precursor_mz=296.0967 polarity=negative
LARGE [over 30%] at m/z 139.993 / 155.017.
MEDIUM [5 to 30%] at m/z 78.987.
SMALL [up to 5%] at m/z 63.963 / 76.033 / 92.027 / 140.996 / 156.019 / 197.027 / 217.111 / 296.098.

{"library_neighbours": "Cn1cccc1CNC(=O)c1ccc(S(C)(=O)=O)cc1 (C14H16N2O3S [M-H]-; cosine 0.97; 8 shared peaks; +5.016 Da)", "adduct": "[M-H]-", "formula": "C14H19NO4S", "fragments": "155.017 C7H7O2S-; 139.993 C6H4O2S-; 78.987 CH3O2S-", "groups": "amide, sulfone, benzene ring", "smiles": "CC1(C)OCCC1NC(=O)c1ccc(S(C)(=O)=O)cc1", "instrument": "Bruker timsTOF Pro 2", "collision_energy": "40 eV", "ccs": "173.7"}
